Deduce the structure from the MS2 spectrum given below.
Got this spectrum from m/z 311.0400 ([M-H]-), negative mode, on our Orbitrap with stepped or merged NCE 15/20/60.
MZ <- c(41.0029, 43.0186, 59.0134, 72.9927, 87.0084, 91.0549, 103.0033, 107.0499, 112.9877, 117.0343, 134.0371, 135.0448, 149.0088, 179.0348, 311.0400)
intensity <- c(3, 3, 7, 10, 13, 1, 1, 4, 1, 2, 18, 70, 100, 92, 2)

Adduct [M-H]- -> M = 311.0400 + 1.0073 = 312.0473 Da
Note: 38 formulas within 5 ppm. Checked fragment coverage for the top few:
C11H14F2O6S -2.0 ppm, 100%
C13H12O9 -2.7 ppm, 100%
C9H8F4N4O4 -2.9 ppm, 100%
C10H12F3N2O4P -4.5 ppm, 100%
Coverage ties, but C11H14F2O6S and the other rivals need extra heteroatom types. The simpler C13H12O9 is right (-2.7 ppm; RDBE 8).
Key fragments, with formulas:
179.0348 C9H7O4-, loss of C4H4O5; caffeate
149.0088 C4H5O6-, loss of a caffeoyl unit (C9H6O3)
135.0448 C8H7O2-, loss of C5H4O7
134.0371 C8H6O2-, loss of C5H5O7
107.0499 C7H7O-, loss of C6H4O8
87.0084 C3H3O3-, loss of C10H8O6
72.9927 C2HO3-, loss of C11H10O6
59.0134 C2H3O2-, loss of C11H8O7; acetate or sugar cross-ring ion
43.0186 C2H3O-, loss of C11H8O8
Final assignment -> caftaric acid, C13H12O9, O=C(C=Cc1ccc(O)c(O)c1)OC(C(=O)O)C(O)C(=O)O
Assign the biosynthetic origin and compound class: Shikimates and Phenylpropanoids > Phenylpropanoids (C6-C3)
